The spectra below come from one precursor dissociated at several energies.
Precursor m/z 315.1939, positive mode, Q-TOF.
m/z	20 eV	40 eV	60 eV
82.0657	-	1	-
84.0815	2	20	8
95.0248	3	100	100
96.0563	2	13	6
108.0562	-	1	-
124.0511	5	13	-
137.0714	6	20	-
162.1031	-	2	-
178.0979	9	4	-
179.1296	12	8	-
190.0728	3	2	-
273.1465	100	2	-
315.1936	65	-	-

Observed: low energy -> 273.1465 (C13H17N6O+) base peak; high energy -> 95.0248 (C4H3N2O+) base peak.
What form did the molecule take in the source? [M+H]+. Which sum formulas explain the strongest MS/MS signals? 273.1465 C13H17N6O+, 179.1296 C9H15N4+, 137.0714 C7H9N2O+, 124.0511 C5H6N3O+, 96.0563 C4H6N3+, 95.0248 C4H3N2O+, 84.0815 C5H10N+. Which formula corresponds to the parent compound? C16H22N6O. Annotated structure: CC(C)n1nccc1C(=O)N1CCC(Nc2cccnn2)CC1. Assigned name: N-{1-[1-(propan-2-yl)-1H-pyrazole-5-carbonyl]piperidin-4-yl}pyridazin-3-amine.
